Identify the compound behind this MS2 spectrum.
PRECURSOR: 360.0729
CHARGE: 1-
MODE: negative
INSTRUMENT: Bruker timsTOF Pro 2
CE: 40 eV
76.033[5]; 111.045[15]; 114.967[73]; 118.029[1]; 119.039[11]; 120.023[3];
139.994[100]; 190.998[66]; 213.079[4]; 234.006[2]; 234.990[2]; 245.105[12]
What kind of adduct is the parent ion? [M-H]-
Elemental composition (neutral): C15H17F2NO5S
Structure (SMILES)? COC(=O)C1CCCC1NC(=O)c1ccc(S(=O)(=O)C(F)F)cc1
